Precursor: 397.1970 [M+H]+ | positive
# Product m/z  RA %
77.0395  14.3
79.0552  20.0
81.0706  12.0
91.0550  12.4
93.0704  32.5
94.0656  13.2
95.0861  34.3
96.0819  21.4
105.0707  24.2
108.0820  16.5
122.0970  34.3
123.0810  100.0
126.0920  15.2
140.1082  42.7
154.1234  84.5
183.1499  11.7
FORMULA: C18H23F3N6O
PRECURSOR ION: C18H24F3N6O+
SMILES: NCC1CN(Cc2nnnn2-c2ccc(C(F)(F)F)cc2)CC12CCOCC2
INSTRUMENT: Bruker timsTOF Pro 2
COLLISION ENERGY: 60 eV
CCS: 198.8
